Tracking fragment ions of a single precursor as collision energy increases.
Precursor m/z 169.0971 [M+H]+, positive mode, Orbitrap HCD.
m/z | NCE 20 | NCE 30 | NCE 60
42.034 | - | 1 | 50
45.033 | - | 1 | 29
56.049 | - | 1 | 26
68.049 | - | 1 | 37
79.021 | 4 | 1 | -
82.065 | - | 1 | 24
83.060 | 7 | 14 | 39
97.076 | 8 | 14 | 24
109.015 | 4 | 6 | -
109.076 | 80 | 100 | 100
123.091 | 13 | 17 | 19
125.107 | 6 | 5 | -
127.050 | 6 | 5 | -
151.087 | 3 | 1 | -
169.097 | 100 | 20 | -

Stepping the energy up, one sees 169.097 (C8H13N2O2+) lose its lead to 109.076 (C6H9N2+).
- Provide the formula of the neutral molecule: C8H12N2O2
- Annotation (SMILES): CC(CC(=O)O)c1cnn(C)c1
